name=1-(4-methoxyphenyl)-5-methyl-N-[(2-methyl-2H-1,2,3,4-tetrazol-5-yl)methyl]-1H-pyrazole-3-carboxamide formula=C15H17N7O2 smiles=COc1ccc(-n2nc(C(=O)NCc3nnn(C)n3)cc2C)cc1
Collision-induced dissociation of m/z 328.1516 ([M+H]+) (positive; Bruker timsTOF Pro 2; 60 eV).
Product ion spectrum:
strong (>30%): 131.038 132.045 146.061 172.064
medium (5-30%): 119.050 184.064 200.058
